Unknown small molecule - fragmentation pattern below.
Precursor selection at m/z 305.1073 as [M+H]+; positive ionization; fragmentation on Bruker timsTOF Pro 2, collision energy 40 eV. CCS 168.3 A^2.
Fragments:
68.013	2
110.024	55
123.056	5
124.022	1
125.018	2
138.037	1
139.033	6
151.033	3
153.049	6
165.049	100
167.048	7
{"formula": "C14H16N4O2S", "smiles": "Cc1cn2c(CN(C)C(=O)c3ncoc3C)c(C)nc2s1", "name": "N-({2,6-dimethylimidazo[2,1-b][1,3]thiazol-5-yl}methyl)-N,5-dimethyl-1,3-oxazole-4-carboxamide"}
